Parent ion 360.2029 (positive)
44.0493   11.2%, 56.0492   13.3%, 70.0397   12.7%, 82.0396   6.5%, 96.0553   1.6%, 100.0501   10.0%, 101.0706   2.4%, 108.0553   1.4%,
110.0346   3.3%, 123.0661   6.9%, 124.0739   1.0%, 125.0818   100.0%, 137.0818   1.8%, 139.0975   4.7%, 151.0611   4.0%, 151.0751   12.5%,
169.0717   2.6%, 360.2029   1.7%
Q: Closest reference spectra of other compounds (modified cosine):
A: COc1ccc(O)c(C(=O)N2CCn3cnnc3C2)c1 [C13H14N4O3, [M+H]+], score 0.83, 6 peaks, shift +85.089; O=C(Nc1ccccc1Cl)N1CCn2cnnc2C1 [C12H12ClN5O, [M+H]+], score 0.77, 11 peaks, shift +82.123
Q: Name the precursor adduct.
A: [M+H]+
Q: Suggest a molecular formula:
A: C18H25N5O3
Q: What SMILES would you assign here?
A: C(c1ccc(OC)c(OC)c1)C(C)CNC(=O)N1CCn2cnnc2C1
Q: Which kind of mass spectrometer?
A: Orbitrap ID-X
Q: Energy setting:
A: NCE 45%
